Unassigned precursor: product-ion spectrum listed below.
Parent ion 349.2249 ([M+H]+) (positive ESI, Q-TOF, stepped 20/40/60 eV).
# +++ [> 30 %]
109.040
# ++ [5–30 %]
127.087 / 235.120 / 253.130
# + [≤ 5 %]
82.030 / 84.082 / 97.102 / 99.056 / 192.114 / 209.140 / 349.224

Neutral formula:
C18H28N4O3
Connectivity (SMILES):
Cn1cc(C(=O)NC2CCN(C(=O)OCC3CCCCC3)CC2)cn1
